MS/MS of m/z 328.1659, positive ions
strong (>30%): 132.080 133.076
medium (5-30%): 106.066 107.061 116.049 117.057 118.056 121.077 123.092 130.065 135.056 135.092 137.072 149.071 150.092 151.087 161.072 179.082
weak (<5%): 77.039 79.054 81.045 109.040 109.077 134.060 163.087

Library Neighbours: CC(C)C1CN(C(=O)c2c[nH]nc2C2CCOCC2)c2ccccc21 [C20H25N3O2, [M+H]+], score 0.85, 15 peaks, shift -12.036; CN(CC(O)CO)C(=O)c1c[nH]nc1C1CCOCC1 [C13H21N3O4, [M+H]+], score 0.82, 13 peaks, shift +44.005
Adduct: [M+H]+
Formula: C18H21N3O3
Name: {1-[3-(oxan-4-yl)-1H-pyrazole-4-carbonyl]-2,3-dihydro-1H-indol-3-yl}methanol
Smiles: O=C(c1c[nH]nc1C1CCOCC1)N1CC(CO)c2ccccc21
Instrument: Bruker timsTOF Pro 2
Collision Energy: 40 eV
Ccs: 173.5
